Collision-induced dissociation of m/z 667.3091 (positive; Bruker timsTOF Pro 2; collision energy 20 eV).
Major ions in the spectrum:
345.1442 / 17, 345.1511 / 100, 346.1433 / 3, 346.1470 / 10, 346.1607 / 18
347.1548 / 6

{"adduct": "[2M+Na]+", "formula": "C16H20F2N4O", "precursor_ion": "C32H40F4N8NaO2+"}
